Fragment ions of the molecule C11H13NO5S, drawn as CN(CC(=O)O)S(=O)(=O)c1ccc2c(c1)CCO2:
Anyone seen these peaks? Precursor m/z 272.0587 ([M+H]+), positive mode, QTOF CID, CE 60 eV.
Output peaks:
strong (>30%): 91.0545 119.0494
medium (5-30%): 77.0391 107.0488
CCS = 155.0
